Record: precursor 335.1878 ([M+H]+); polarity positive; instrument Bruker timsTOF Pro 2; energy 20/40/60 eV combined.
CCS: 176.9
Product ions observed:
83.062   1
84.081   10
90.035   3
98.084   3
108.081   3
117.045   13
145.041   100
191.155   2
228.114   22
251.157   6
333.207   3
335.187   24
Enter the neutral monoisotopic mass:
334.1794
Ion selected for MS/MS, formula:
C20H23N4O+
List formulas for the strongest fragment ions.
228.114 C13H14N3O+, 145.041 C8H5N2O+, 117.045 C7H5N2+, 84.081 C5H10N+
So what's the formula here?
C20H22N4O
Ring/double-bond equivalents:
12
Give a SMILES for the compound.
CN(c1ccccc1)C1CCN(C(=O)c2c[nH]c3cccnc23)CC1
